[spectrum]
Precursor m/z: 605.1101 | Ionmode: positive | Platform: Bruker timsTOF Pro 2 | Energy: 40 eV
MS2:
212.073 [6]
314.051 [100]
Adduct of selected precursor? [2M+Na]+
Formula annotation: C11H17NO4S2
Which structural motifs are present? amide, sulfone, alcohol, thiophene
Predicted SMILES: Cc1sc(C(=O)NCC(C)O)cc1CS(C)(=O)=O
